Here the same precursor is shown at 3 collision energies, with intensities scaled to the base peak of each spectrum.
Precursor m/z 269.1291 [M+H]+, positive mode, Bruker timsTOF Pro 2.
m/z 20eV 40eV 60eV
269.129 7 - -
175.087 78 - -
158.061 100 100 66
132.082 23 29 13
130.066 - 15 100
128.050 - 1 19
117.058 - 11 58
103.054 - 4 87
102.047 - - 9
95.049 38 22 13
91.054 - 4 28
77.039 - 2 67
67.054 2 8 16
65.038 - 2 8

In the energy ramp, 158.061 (C10H8NO+) starts as the base peak and 130.066 (C9H8N+) ends as it.
Question: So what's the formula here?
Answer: C16H16N2O2
Question: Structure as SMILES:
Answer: Cn1cc(C(=O)NCCc2ccco2)c2ccccc21
Question: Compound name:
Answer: N-[2-(furan-2-yl)ethyl]-1-methyl-1H-indole-3-carboxamide
